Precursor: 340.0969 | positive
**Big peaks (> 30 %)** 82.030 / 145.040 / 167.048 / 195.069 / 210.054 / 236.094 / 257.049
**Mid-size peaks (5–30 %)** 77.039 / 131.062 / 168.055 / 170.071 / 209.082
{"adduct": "[M+H]+", "neutral_mass": "339.0902", "candidate_formulas": "C15H13N7OS (-1.8 ppm), C17H16F3NOS (-2.5 ppm), C12H11F6N5 (-6.6 ppm), C18H17N3S2 (+9.5 ppm); 85 CHNOPSFCl formulas within 10 ppm", "formula": "C15H13N7OS", "fragments": "257.049 C12H9N4OS+; 170.071 C10H8N3+; 77.039 C6H5+", "rdbe": "13", "smiles": "CSc1nn(-c2ccccc2)c(NC(=O)c2cnnn2C)c1C#N", "instrument": "Bruker timsTOF Pro 2", "collision_energy": "40 eV", "ccs": "179.9"}
